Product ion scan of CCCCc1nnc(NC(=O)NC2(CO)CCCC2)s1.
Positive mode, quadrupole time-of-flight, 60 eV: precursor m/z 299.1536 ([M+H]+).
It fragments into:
69.008=49
75.001=971
77.039=48
79.054=122
80.049=24
81.070=196
82.065=88
83.074=72
84.081=82
84.985=38
85.969=29
86.006=36
100.980=40
115.020=1000
116.053=411
128.028=51
141.000=210
141.048=152
158.075=836
184.055=134
CCS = 174.6
